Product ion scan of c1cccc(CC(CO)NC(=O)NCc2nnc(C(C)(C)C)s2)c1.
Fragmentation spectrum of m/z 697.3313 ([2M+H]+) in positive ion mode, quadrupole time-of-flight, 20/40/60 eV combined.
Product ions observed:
Strong [above 30% of base peak] | 172.092
Medium [5-30%] | 143.063 152.107 198.071
Weak [below 5%] | 117.070 155.064
Collision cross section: 258.6
